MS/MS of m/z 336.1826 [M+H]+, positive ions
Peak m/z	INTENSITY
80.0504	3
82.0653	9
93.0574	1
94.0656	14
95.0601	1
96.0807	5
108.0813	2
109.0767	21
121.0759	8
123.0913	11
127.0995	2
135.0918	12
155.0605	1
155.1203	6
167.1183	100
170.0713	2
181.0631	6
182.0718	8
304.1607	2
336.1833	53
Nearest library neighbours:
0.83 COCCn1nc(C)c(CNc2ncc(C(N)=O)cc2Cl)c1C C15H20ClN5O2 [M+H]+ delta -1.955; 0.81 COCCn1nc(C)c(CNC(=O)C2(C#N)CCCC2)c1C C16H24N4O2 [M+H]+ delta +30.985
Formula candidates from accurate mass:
C16H30FNOS2 (+0.1 ppm), C19H21N5O (+2.1 ppm), C17H31Cl2NO (-8.8 ppm); 26 CHNOPSFCl formulas within 10 ppm
What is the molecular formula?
C19H21N5O
Interpreted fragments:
182.0718 C11H8N3+; 167.1183 C9H15N2O+; 155.1203 C8H15N2O+; 135.0918 C8H11N2+; 123.0913 C7H11N2+; 121.0759 C7H9N2+; 109.0767 C6H9N2+; 94.0656 C6H8N+
In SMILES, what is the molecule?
COCCn1nc(C)c(CNc2cc(C#N)nc3ccccc23)c1C
Which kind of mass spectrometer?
Bruker timsTOF Pro 2
Energy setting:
20/40/60 eV combined
Collision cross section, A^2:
181.1
